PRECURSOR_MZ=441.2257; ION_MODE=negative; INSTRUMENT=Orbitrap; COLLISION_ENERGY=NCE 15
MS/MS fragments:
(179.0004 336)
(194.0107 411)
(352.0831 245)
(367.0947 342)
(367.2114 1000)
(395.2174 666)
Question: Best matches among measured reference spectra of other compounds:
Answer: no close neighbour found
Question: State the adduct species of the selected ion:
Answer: [M+HCOO]-
Question: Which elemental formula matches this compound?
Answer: C21H28N6O2
